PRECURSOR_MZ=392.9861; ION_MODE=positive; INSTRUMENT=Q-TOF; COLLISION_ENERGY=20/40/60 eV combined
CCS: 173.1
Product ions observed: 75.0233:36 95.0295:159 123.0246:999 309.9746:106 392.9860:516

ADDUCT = [M+H]+
FORMULA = C14H9BrF4N2O2
SMILES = O=C(Nc1cc(Br)cnc1OCC(F)(F)F)c1ccccc1F
